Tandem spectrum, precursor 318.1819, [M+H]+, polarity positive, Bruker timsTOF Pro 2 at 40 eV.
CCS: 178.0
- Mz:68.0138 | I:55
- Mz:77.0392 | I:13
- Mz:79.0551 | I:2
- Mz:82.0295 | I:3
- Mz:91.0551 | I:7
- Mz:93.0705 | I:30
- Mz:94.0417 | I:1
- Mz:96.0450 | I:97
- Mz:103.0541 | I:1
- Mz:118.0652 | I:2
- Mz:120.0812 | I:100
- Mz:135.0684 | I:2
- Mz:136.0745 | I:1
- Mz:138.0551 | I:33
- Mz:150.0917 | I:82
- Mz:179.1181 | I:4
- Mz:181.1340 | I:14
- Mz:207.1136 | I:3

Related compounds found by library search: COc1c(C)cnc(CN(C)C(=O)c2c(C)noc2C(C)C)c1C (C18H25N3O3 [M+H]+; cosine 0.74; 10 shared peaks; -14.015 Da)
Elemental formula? C17H23N3O3
Fragment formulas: 150.0917 C9H12NO+, 138.0551 C7H8NO2+, 120.0812 C8H10N+, 96.0450 C5H6NO+, 68.0138 C3H2NO+
What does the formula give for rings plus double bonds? 8
Structure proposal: CCc1noc(C)c1C(=O)N(C)Cc1ncc(C)c(OC)c1C
